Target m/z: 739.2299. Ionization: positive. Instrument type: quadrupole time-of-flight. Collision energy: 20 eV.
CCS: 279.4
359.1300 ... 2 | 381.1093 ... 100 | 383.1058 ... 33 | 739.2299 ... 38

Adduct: [2M+Na]+
Formula: C18H19ClN4O2
